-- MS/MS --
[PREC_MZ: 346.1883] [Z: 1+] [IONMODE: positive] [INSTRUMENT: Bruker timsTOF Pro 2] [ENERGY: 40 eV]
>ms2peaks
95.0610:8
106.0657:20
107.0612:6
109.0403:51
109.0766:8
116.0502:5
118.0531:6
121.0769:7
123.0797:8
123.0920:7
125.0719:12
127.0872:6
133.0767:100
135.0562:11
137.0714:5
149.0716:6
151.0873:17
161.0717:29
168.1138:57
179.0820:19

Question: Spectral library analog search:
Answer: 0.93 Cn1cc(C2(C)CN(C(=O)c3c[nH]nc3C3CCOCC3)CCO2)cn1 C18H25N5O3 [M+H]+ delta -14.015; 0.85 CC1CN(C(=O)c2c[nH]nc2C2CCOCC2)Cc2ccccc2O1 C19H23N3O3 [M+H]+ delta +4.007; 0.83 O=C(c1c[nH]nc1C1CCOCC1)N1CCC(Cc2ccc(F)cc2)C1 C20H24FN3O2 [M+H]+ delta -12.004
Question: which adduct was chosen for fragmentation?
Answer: [M+H]+
Question: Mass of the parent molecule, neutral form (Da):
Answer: 345.1801
Question: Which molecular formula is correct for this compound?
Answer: C17H23N5O3
Question: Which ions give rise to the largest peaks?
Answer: 179.0820 C9H11N2O2+, 168.1138 C8H14N3O+, 161.0717 C9H9N2O+, 151.0873 C8H11N2O+, 133.0767 C8H9N2+, 125.0719 C6H9N2O+, 109.0403 C5H5N2O+, 106.0657 C7H8N+
Question: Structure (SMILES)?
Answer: Cn1cc(C2CN(C(=O)c3c[nH]nc3C3CCOCC3)CCO2)cn1
